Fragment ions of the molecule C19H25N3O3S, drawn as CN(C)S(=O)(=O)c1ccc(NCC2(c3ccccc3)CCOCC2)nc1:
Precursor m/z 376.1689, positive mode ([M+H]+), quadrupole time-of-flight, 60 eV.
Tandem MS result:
78.0339 <3> "C5H4N+"
91.0543 <100> "C7H7+"
93.0448 <6> "C5H5N2+"
94.0524 <6> "C5H6N2+"
95.0601 <4> "C5H7N2+"
105.0700 <7> "C8H9+"
106.0522 <4> "C6H6N2+"
111.0558 <4>
115.0546 <11> "C9H7+"
117.0701 <12> "C9H9+"
127.0544 <5> "C10H7+"
128.0624 <16> "C10H8+"
129.0703 <26> "C10H9+"
131.0856 <7> "C10H11+"
141.0701 <4> "C11H9+"
142.0779 <8> "C11H10+"
Collision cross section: 188.9
